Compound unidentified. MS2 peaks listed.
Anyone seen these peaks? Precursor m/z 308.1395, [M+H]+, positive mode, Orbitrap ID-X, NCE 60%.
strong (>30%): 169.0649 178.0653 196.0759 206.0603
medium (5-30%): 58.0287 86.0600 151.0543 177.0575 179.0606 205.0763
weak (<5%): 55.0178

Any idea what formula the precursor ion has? C18H18N3O2+
Peak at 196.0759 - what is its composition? C13H10NO+
What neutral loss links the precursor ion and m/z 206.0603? C4H10N2O
Based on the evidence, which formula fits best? C18H17N3O2
Annotation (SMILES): CNC(=O)CCNC(=O)c1ccccc1-c1ccccc1C#N
